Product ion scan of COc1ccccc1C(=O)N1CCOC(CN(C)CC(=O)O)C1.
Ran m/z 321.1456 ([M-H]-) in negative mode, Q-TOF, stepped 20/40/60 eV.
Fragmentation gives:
93.035 21% / 137.025 29% / 194.083 28% / 261.125 55% / 289.119 2% / 321.146 100%
CCS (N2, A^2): 174.8
